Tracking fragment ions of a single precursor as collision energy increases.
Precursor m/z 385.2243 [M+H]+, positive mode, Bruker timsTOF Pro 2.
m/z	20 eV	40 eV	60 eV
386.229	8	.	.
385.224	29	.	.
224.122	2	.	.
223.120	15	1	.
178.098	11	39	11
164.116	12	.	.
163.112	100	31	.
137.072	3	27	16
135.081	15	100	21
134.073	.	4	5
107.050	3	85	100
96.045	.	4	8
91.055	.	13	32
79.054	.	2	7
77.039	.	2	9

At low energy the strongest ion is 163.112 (C11H15O+), but at high energy 107.050 (C7H7O+) outgrows it.
{"fragments": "223.120 C10H15N4O2+; 178.098 C9H12N3O+; 163.112 C11H15O+; 137.072 C7H9N2O+; 135.081 C9H11O+; 107.050 C7H7O+; 91.055 C7H7+", "formula": "C21H28N4O3", "smiles": "CCOc1ccccc1C(CC)NC(=O)CN1CCc2ncnc(OC)c2C1"}
